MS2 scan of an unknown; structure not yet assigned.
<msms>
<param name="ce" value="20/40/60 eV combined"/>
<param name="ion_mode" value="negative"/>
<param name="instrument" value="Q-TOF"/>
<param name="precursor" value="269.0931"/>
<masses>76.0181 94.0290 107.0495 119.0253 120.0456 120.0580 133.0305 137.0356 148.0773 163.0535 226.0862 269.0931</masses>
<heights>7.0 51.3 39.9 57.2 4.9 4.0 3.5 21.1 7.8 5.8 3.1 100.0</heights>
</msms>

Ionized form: [M-H]-. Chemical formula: C15H14N2O3. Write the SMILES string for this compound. O=C(NC1COc2ccccc2C1)c1ccc(O)nc1.
